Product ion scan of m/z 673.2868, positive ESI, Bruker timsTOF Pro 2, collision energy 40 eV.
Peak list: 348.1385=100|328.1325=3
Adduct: [2M+Na]+. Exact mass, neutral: 325.1489. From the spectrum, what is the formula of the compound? C17H21F2NO3. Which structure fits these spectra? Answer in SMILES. c1(C(=O)N2CCOC3(CCCCC3)C2)ccccc1OC(F)F. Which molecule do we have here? 4-[2-(difluoromethoxy)benzoyl]-1-oxa-4-azaspiro[5.5]undecane.
